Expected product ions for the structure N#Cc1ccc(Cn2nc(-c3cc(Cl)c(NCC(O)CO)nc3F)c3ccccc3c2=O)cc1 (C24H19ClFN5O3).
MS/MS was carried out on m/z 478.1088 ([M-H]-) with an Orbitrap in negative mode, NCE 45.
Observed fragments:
m/z 418.0862 : 72 "C22H14ClFN5O-", 404.0703 : 100 "C24H11ClN5-", 302.0363 : 99, 288.0210 : 68, 282.0302 : 53, 268.0147 : 52, 239.0491 : 56
